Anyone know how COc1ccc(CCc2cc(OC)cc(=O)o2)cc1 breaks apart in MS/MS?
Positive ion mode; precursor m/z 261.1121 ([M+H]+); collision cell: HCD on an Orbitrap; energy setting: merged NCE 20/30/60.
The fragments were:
77.0383=38 <C6H5+>; 78.0461=28 <C6H6+>; 91.0540=75 <C7H7+>; 95.0489=43 <C6H7O+>; 121.0645=1000 <C8H9O+>; 261.1121=166 <C15H17O4+>
